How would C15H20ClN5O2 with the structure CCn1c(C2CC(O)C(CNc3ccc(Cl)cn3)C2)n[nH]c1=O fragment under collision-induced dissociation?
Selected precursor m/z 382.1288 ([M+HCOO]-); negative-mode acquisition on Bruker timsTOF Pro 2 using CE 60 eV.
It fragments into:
110.036	2	C4H4N3O-
112.051	6	C4H6N3O-
127.007	100	C5H4ClN2-
136.052	2	C6H6N3O-
150.067	8	C7H8N3O-
Collision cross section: 190.9
